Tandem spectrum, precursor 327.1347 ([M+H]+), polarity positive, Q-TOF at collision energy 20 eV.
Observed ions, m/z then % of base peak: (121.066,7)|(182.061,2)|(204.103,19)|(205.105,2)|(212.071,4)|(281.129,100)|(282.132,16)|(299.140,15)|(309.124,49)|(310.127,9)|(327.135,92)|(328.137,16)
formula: C18H18N2O4
groups: carboxylic acid, amide, benzene ring, pyridine, morpholine
smiles: CC1CN(C(=O)c2ccc(C(=O)O)nc2)CC(c2ccccc2)O1
